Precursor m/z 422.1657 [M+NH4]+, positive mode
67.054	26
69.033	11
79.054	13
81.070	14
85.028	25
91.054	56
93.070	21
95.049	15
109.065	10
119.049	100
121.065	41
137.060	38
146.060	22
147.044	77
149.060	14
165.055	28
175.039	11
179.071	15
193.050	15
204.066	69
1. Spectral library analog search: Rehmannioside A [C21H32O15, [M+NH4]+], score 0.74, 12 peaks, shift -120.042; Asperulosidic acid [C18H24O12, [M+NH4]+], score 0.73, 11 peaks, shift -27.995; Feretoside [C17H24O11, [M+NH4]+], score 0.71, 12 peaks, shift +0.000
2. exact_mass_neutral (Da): 404.1319
3. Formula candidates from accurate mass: C17H24O11 (0.0 ppm), C17H15F3N8O (-0.5 ppm), C14H16F4N8O2 (-3.4 ppm); 80 CHNOPSFCl formulas within 5 ppm
4. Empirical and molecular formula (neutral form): C17H24O11
5. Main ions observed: 147.044 C9H7O2+; 137.060 C8H9O2+; 121.065 C8H9O+; 119.049 C8H7O+; 91.054 C7H7+
6. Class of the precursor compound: Prenol lipids / Terpene glycosides
7. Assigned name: 11-Methylforsythide
8. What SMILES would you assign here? C1(O)C(CO)OC(OC2OC=C(C(=O)OC)C3CCC(C(=O)O)C23)C(O)C1O
9. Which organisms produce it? Forsythia europaea
10. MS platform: Orbitrap ID-X
11. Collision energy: NCE 60%
